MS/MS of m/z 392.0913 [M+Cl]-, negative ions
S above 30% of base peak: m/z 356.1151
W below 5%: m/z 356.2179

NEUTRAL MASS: 357.1226
FORMULA: C20H15N5O2
PRECURSOR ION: C20H15ClN5O2-
SMILES: O=C(Nc1ccccc1)c1cccc(C(=O)Nc2ccc3nncn3c2)c1
INSTRUMENT: Orbitrap ID-X
COLLISION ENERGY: 20% (normalized)
